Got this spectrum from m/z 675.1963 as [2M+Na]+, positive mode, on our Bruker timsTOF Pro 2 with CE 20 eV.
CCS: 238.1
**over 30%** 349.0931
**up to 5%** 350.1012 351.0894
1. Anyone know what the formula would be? C15H19ClN2O4
